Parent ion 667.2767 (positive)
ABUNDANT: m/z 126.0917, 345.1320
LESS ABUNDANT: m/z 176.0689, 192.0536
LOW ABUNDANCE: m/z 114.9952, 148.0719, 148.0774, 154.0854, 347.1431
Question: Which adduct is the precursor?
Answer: [2M+Na]+
Question: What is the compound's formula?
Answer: C18H18N4O2
Question: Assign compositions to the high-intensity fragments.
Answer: 345.1320 C18H18N4NaO2+, 192.0536 C10H7N3Na+, 126.0917 C7H12NO+
Question: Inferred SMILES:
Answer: CCC(c1nc(-c2nccc3ccccc23)no1)N1CCCC1=O
Question: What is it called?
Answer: 1-{1-[3-(isoquinolin-1-yl)-1,2,4-oxadiazol-5-yl]propyl}pyrrolidin-2-one
Question: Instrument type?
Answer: Bruker timsTOF Pro 2
Question: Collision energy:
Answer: 60 eV
Question: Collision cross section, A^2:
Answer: 249.5
